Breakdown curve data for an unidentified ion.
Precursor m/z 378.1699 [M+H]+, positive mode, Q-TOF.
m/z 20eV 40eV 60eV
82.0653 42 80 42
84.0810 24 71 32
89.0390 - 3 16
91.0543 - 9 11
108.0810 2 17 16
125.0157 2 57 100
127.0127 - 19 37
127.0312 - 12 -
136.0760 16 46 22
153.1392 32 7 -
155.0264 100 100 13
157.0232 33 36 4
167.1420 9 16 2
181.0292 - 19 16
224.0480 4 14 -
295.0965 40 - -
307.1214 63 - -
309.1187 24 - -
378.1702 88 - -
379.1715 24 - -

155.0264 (C8H8ClO+) rules the low-energy spectrum, and 125.0157 (C7H6Cl+) rules the high-energy one.
formula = C18H24ClN5O2
smiles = COc1ccc(Cl)cc1CN(C)C(=O)c1nnn(C2CCNCC2)c1C
